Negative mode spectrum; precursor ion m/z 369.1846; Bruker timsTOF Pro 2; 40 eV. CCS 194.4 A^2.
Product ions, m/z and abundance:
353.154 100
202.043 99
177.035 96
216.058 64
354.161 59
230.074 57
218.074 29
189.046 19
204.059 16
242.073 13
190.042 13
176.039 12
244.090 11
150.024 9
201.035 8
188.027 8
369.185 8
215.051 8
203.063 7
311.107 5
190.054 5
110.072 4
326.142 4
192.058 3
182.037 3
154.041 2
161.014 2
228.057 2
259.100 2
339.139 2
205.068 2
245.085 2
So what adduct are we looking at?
[M-H]-
Peak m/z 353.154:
C18H18FN6O-
Anyone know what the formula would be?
C19H23FN6O
Anyone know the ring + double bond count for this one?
11
Compound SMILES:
COc1cc2c(NC3CCCN(c4cc(C)nn4C)C3)ncnc2cc1F
